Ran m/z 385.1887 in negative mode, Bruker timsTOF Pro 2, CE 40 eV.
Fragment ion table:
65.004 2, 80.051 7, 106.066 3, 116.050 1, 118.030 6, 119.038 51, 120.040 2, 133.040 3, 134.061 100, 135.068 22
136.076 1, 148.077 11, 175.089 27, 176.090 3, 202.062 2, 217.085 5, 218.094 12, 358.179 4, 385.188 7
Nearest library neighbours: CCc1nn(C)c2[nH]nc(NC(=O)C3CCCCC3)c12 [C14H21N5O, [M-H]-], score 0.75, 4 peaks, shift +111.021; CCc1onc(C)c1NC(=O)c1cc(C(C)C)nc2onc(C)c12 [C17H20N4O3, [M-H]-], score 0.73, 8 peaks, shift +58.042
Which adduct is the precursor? [M-H]-
Assigned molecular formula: C20H26N4O4
Annotate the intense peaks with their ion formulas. 218.094 C11H12N3O2-, 175.089 C10H11N2O-, 148.077 C9H10NO-, 134.061 C8H8NO-, 80.051 C5H6N-
Number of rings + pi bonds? 10
Groups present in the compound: amide; lactam; pyridine
Output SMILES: Cc1noc2nc(C(C)C)cc(C(=O)NC3CCC(=O)NC3C3CCCO3)c12
